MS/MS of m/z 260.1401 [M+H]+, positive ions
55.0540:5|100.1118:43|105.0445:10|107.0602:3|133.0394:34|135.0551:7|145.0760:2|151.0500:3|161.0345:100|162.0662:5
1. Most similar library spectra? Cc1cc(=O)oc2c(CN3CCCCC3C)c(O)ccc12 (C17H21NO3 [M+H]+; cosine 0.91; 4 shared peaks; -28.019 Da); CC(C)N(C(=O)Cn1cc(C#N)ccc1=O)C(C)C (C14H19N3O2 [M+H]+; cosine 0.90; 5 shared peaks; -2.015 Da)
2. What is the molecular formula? C14H17N3O2
3. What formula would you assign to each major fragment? 162.0662 C8H8N3O+; 161.0345 C8H5N2O2+; 135.0551 C7H7N2O+; 133.0394 C7H5N2O+; 105.0445 C6H5N2+; 100.1118 C6H14N+; 55.0540 C4H7+
4. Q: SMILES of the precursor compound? O=C1Cc2c(C(=O)N3CCCCCC3)ccnc2N1
5. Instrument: Orbitrap ID-X
6. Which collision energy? 45% (normalized)
